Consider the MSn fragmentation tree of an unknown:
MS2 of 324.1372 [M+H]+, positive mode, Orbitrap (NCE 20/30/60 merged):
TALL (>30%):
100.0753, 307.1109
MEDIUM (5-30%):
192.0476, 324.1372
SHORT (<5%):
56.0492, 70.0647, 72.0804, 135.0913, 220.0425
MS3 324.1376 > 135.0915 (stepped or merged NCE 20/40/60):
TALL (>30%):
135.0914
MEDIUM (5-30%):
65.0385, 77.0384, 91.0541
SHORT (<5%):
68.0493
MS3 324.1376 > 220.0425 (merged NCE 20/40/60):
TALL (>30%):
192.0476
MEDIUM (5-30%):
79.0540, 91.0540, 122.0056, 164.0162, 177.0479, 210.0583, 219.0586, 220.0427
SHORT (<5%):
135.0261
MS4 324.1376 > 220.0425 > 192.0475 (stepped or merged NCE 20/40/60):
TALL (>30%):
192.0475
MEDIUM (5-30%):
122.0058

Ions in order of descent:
C15H22N3O3S+ -(C4H12N2O)-> C11H10NO2S+ -(CO)-> C10H10NOS+
MolecularFormula: C15H21N3O3S. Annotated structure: C1COCCN1CC(=O)Nc1sc2c(c1C(N)=O)CCCC2.
